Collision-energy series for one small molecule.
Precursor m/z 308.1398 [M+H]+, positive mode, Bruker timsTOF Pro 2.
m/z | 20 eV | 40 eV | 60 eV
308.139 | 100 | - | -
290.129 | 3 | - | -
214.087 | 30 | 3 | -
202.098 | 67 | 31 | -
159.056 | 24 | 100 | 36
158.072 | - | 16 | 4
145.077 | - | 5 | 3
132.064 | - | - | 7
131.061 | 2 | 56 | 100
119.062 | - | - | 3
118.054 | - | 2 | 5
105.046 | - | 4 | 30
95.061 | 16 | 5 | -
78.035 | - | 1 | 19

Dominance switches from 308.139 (C18H18N3O2+) to 131.061 (C8H7N2+) across the collision energy range.
Top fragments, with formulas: 202.098 C11H12N3O+, 159.056 C9H7N2O+, 158.072 C9H8N3+, 131.061 C8H7N2+
What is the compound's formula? C18H17N3O2
In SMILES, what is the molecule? O=c1cc(CN2CCOc3ccccc3C2)nc2ccccn12
